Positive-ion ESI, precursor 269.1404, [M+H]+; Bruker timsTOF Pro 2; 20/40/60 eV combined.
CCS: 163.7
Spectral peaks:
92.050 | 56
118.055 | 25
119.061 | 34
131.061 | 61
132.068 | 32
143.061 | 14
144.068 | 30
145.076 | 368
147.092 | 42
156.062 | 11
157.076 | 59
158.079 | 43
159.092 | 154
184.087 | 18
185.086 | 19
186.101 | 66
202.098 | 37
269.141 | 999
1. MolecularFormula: C15H16N4O
2. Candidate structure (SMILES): CCc1nc2ccccc2n1Cc1noc(C2CC2)n1
3. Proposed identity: 1-[(5-cyclopropyl-1,2,4-oxadiazol-3-yl)methyl]-2-ethyl-1H-1,3-benzodiazole
